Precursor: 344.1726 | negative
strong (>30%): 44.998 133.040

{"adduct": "[M+HCOO]-", "neutral_mass": "299.1746", "formula": "C16H21N5O", "smiles": "Cc1cc(NC(=O)N2CCC(Cc3cnn(C)c3)C2)ccn1", "instrument": "Orbitrap ID-X", "collision_energy": "NCE 60"}
